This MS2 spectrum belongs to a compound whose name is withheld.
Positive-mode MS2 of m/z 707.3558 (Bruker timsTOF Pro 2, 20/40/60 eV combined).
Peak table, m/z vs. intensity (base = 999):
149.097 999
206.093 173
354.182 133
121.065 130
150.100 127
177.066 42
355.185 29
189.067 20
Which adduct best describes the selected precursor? [2M+H]+. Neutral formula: C20H23N3O3. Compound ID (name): [1-(4-ethoxyphenyl)ethyl]({[5-(4-methoxyphenyl)-1,3,4-oxadiazol-2-yl]methyl})amine. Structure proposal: CCOc1ccc(C(C)NCc2nnc(-c3ccc(OC)cc3)o2)cc1.
